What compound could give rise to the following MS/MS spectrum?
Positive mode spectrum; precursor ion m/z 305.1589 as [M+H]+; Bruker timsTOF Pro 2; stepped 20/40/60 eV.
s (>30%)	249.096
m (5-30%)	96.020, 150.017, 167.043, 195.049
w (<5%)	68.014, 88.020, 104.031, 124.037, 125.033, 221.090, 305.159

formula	C13H19F3N4O
smiles	CC(C)(C)n1cc(C(=O)N(CC(F)(F)F)C2CCC2)nn1
